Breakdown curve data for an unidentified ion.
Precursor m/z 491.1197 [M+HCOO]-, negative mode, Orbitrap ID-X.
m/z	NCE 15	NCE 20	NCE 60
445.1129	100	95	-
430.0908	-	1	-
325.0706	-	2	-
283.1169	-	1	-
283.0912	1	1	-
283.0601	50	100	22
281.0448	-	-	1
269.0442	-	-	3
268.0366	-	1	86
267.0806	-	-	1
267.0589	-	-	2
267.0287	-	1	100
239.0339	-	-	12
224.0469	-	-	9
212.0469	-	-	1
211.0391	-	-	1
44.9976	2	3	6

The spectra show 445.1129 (C22H21O10-) as the strongest signal at low energy, with 267.0287 (C15H7O5-) taking its place at high energy.
{"fragments": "445.1129 C22H21O10-; 283.0601 C16H11O5-; 268.0366 C15H8O5-; 267.0287 C15H7O5-; 239.0339 C14H7O4-", "formula": "C22H22O10", "smiles": "COc1c(OC2OC(CO)C(O)C(O)C2O)cc2oc(-c3ccccc3)cc(=O)c2c1O", "name": "Oroxylin 7-O-glucoside"}
